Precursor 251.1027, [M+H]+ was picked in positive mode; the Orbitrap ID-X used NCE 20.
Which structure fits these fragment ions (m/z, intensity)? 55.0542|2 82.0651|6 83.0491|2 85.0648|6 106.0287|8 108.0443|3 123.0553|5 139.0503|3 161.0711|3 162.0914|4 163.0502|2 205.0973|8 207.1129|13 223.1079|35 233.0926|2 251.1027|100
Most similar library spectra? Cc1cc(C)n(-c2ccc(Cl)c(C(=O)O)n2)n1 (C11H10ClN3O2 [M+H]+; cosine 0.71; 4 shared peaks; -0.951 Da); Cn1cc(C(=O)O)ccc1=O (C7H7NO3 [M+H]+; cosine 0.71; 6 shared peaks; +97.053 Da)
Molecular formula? C12H14N2O4
Q: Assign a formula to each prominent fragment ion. 223.1079 C11H15N2O3+; 207.1129 C11H15N2O2+; 205.0973 C11H13N2O2+; 106.0287 C6H4NO+; 85.0648 C5H9O+
Which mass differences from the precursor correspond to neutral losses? CO (carbon monoxide) to 223.1079, CO2 (carbon dioxide) to 207.1129, CH2O2 (formic acid (or H2O + CO)) to 205.0973
Suggested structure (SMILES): OC(=O)c1cc(C(=O)NCC2CCCO2)ccn1
